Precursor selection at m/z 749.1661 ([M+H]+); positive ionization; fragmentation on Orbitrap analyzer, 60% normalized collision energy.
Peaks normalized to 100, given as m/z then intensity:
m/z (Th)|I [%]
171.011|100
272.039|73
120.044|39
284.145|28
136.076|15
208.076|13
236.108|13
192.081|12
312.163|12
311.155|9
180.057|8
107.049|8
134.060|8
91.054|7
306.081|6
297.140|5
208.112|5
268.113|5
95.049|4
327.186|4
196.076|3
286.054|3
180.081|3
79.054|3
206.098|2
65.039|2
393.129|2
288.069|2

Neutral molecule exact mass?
748.1583
Precursor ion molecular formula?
C37H37N2O9S3+
Exercise: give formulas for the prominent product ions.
286.054 C15H12NO3S+, 272.039 C14H10NO3S+, 208.112 C15H14N+, 171.011 C7H7O3S+, 91.054 C7H7+
Annotate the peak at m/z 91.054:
C7H7+
Loss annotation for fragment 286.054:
C22H25NO6S2
What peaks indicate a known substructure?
91.054 = benzyl/tropylium
Q: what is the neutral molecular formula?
C37H36N2O9S3
Sum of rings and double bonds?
21
Structural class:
Benzenoids > Benzene and substituted derivatives > Phenylmethylamines
What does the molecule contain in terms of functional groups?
aniline nitrogen, sulfonic acid, benzene ring
Best-matching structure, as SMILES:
CCN(Cc1cccc(S(=O)(=O)[O-])c1)c1ccc(C(=C2C=CC(=[N+](CC)Cc3cccc(S(=O)(=O)O)c3)C=C2)c2ccccc2S(=O)(=O)O)cc1
Any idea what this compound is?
Brillant blue
